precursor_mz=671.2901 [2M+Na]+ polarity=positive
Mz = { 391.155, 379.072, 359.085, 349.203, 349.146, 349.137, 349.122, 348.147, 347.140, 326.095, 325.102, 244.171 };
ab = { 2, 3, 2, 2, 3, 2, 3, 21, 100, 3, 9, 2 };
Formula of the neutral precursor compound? C16H24N2O3S
In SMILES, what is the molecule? CCc1ccc(NC(=O)CC2CCCCC2)cc1S(N)(=O)=O
Instrument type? Bruker timsTOF Pro 2
Which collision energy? 60 eV
CCS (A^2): 257.3
